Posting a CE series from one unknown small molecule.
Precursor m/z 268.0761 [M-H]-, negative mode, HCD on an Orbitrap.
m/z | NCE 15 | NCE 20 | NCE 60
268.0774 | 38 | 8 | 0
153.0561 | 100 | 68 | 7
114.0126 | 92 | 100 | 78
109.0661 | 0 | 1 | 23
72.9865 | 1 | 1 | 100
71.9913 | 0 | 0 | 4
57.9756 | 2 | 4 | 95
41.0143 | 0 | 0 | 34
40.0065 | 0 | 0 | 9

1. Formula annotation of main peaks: 153.0561 C8H9O3-; 114.0126 C3H4N3S-; 109.0661 C7H9O-
2. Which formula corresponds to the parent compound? C11H15N3O3S
3. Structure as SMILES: Cc1nnc(NC(=O)C2CCCCC2C(=O)O)s1
4. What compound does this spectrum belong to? 2-[(5-methyl-1,3,4-thiadiazol-2-yl)carbamoyl]cyclohexane-1-carboxylic Acid
